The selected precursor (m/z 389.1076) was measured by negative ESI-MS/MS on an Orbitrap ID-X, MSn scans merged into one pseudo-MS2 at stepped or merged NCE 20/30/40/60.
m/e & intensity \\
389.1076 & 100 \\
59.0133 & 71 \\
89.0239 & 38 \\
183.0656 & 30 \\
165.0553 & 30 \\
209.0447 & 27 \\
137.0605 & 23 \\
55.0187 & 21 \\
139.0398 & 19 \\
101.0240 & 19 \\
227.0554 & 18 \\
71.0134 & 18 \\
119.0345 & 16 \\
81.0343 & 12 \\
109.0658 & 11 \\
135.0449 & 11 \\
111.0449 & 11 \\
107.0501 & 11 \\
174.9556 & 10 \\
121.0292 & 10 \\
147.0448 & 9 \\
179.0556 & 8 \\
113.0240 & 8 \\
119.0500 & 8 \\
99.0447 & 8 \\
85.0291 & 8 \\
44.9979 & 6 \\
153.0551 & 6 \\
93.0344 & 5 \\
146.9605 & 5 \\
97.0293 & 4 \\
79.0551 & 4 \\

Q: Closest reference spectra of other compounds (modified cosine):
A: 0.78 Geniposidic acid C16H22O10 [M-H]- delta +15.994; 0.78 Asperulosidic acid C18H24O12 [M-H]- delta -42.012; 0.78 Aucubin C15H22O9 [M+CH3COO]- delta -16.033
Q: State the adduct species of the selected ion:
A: [M-H]-
Q: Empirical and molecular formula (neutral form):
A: C16H22O11
Q: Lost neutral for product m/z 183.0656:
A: C7H10O7
Q: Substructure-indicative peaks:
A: 59.0133 = acetate or sugar cross-ring ion
Q: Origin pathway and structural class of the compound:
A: Terpenoids / Monoterpenoids
Q: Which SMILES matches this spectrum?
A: OC(=O)C1=COC(OC2OC(CO)C(O)C(O)C2O)C2C(CO)=CC(O)C12
Q: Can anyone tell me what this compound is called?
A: Deacetylasperulosidic acid
Q: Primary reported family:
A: Rubiaceae
